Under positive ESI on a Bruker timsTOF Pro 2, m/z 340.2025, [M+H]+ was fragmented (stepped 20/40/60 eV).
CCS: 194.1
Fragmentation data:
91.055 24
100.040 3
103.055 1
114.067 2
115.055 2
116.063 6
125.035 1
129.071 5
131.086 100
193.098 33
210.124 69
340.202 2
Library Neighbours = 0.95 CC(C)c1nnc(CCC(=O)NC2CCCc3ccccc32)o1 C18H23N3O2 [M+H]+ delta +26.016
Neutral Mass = 339.1947
Candidate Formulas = C20H25N3O2 (+1.6 ppm), C12H30ClN7S (-5.8 ppm), C13H22FN9O (+6.2 ppm), C17H29N3O2S (-8.3 ppm); 29 CHNOPSFCl formulas within 10 ppm
Formula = C20H25N3O2
Fragments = 210.124 C10H16N3O2+; 193.098 C10H13N2O2+; 131.086 C10H11+; 129.071 C10H9+; 116.063 C9H8+; 91.055 C7H7+
Diagnostic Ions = 91.055 = benzyl/tropylium
Smiles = O=C(CCc1nnc(C2CCCC2)o1)NC1CCCc2ccccc21
